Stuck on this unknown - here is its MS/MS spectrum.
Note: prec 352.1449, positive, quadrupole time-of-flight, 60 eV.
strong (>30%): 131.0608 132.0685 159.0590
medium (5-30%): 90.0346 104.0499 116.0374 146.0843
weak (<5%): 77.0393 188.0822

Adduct [M+H]+ -> M = 352.1449 - 1.0073 = 351.1376 Da
formula_candidates=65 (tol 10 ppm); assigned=C15H21N5O3S; error=+3.2 ppm; rdbe=8
Formulas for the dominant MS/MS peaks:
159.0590 C6H11N2OS+, loss of C9H11N3O2
132.0685 C8H8N2+, loss of C7H14N3O3S
131.0608 C8H7N2+, loss of C7H15N3O3S
116.0374 C7H4N2+, loss of C8H18N3O3S
Here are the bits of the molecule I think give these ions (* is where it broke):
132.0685 *c1ccc2c(c1)ncn2C
131.0608 *c1ccc2c(c1)ncn2C
116.0374 *c1ccc2c(c1)ncn2*
Correct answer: c1cc(C(=O)N2CCN(S(=O)(=O)N(C)C)CC2)cc2ncn(C)c12 with formula C15H21N5O3S
